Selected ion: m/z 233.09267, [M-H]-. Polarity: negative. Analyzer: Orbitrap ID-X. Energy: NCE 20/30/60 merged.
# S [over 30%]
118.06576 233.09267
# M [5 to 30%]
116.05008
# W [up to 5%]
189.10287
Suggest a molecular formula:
C12H14N2O3
Functional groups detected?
carboxylic acid, lactam, pyridine
Resolved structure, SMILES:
C1C(=O)N(CC)C(c2cccnc2)C1C(=O)O
